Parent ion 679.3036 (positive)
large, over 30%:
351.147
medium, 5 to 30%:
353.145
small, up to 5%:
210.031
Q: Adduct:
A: [2M+Na]+
Q: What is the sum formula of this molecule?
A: C14H24N4O3S
Q: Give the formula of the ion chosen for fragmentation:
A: C28H48N8NaO6S2+
Q: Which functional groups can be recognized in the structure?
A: amide; sulfonamide; piperidine; imidazole
Q: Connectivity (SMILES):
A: Cc1nc(S(=O)(=O)NCCC(=O)N2CCCC(C)C2)cn1C
Q: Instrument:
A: Bruker timsTOF Pro 2
Q: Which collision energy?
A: 20/40/60 eV combined
Q: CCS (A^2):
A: 251.5
